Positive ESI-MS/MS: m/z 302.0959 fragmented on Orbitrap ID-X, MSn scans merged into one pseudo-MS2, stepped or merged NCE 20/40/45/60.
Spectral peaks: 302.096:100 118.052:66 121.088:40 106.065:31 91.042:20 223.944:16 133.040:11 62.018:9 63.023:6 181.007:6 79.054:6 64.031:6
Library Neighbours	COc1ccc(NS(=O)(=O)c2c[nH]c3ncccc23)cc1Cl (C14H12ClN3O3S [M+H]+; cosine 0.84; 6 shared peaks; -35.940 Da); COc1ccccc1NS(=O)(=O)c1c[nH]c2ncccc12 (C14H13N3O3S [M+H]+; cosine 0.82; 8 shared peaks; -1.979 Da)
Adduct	[M+H]+
Candidate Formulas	C15H15N3O2S (+0.4 ppm), C10H18F3N3S2 (-2.7 ppm), C9H21Cl2N5S (-2.8 ppm); 20 CHNOPSFCl formulas within 5 ppm
Formula	C15H15N3O2S
Fragments	181.007 C7H5N2O2S+, 121.088 C8H11N+, 118.052 C7H6N2+, 106.065 C7H8N+, 91.042 C6H5N+, 79.054 C6H7+
Smiles	CCc1cccc(NS(=O)(=O)c2c[nH]c3ncccc23)c1
Name	N-(3-ethylphenyl)-1H-pyrrolo[2,3-b]pyridine-3-sulfonamide
